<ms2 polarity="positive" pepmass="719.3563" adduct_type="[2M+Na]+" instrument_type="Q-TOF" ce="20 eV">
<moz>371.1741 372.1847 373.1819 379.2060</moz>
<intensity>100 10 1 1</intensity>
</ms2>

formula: C22H24N2O2
fragments: 371.1741 C22H24N2NaO2+
